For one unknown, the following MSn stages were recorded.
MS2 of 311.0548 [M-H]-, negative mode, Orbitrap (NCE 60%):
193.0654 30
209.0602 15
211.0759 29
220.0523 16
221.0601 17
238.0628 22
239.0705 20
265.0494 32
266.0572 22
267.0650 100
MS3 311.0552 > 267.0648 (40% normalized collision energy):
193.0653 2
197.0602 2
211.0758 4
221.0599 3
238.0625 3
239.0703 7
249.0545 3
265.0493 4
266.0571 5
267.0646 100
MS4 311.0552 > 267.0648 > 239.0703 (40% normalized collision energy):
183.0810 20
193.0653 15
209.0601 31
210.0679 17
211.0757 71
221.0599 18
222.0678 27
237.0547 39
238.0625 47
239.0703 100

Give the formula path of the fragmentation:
C17H11O6- -(CO2)-> C16H11O4- -(CO)-> C15H11O3-
Top-ranked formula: C17H12O6. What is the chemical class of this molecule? Naphthalenes / Naphthalenecarboxylic acids and derivatives. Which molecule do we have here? KS IV. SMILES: O=C(O)c1cc(-c2ccc(O)c(O)c2)c2cc(O)c(O)cc2c1.
